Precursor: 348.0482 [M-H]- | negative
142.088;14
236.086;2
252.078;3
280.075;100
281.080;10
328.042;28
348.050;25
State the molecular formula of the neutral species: C14H17ClFNO4S. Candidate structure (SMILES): C(=O)(O)CC1CCCN(S(=O)(=O)Cc2c(F)cccc2Cl)C1. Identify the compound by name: 2-{1-[(2-chloro-6-fluorophenyl)methanesulfonyl]piperidin-3-yl}acetic acid. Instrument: Bruker timsTOF Pro 2. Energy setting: 20 eV. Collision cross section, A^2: 171.1.
